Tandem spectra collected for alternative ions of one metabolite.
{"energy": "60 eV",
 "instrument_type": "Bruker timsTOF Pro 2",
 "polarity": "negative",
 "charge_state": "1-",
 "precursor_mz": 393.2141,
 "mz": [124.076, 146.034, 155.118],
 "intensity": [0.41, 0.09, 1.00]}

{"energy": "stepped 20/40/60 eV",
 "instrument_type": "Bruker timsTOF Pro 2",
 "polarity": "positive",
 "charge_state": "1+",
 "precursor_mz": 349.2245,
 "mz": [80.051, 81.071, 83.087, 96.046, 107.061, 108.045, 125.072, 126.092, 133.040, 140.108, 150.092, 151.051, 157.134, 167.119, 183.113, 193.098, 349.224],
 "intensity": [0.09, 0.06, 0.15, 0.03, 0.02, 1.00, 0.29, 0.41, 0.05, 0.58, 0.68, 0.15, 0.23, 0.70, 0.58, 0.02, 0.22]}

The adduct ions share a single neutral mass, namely 348.2159 from 393.2141 as [M+HCOO]-, 348.2172 from 349.2245 as [M+H]+.
{"formula": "C18H28N4O3", "fragments": "from the [M+H]+ precursor, 183.113 C9H15N2O2+; 167.119 C9H15N2O+; 150.092 C9H12NO+; 140.108 C8H14NO+; 108.045 C6H6NO+", "name": "N-methyl-4-({[(6-propoxypyridin-3-yl)methyl]carbamoyl}amino)cyclohexane-1-carboxamide", "smiles": "CCCOc1ccc(CNC(=O)NC2CCC(C(=O)NC)CC2)cn1"}
